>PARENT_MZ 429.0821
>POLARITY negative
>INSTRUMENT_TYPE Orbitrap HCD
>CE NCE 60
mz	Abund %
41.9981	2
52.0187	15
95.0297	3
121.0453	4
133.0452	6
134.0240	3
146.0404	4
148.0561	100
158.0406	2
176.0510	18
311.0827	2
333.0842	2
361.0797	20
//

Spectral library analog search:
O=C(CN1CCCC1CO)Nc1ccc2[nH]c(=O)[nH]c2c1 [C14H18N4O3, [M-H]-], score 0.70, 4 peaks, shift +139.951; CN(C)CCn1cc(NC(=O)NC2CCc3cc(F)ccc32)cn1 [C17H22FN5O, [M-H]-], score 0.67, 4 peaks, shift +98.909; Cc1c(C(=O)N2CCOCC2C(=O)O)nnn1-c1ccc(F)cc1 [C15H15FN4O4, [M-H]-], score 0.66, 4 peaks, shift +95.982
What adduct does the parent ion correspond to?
[M+Cl]-
Composition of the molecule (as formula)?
C19H17F3N2O4
Which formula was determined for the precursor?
C19H17ClF3N2O4-
Annotate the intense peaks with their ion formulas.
361.0797 C18H12F3N2O3-; 148.0561 C9H7FN-; 52.0187 C3H2N-
RDBE:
11
Output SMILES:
COC(=O)N1CCc2ccc(F)cc2C1C(=O)Nc1cccc(OC(F)F)c1
